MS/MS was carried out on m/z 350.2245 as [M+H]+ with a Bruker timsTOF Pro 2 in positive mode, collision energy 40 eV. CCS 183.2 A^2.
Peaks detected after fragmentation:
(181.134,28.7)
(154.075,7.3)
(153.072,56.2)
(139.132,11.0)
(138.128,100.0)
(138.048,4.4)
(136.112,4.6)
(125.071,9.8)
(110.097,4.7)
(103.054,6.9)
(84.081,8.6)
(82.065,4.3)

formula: C19H28FN3O2
smiles: C1CN(CC(=C)C)CCC1NC(=O)NC(C)c1c(F)cccc1OC
